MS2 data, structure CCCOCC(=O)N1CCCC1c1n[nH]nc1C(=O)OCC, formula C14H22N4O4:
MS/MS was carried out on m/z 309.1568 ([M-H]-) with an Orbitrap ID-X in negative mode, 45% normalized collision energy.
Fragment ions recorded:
dominant (above 30% of base peak)	113.0354 209.1046 [C9H13N4O2-]
intermediate (5-30%)	74.0243 [C2H4NO2-] 80.0501 [C5H6N-] 85.0039 109.0769 116.0714 [C5H10NO2-] 180.0779 [C8H10N3O2-]
